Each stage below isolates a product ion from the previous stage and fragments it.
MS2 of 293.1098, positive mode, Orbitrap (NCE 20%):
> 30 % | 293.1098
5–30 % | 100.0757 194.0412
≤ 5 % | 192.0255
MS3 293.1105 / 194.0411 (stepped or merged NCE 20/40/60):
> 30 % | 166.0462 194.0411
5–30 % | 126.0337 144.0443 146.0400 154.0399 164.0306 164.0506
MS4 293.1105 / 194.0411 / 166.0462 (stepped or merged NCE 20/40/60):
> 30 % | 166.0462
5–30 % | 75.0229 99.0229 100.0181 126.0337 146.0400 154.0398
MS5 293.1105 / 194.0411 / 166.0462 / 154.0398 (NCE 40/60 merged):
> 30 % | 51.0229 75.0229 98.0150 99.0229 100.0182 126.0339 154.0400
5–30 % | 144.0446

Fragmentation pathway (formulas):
C15H15F2N2O2+, minus C5H9NO gives C10H6F2NO+, minus CO gives C9H6F2N+
Question: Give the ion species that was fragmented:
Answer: [M+H]+
Question: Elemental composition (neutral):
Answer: C15H14F2N2O2
Question: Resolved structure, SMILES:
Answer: O=C(c1cnc2c(F)ccc(F)c2c1)N1CCCC(O)C1
